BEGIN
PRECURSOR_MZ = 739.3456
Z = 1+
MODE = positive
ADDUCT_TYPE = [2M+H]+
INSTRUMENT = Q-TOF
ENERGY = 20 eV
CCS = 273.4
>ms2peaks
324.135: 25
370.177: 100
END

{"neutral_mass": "369.1689", "formula": "C20H23N3O4", "fragments": "370.177 C20H24N3O4+; 324.135 C18H18N3O3+", "groups": "ester, amide, lactam, benzene ring", "smiles": "CCOC(=O)c1c(C)[nH]c(C(=O)Nc2ccc(N3CCCC3=O)cc2)c1C", "name": "ethyl 2,4-dimethyl-5-{[4-(2-oxopyrrolidin-1-yl)phenyl]carbamoyl}-1H-pyrrole-3-carboxylate"}
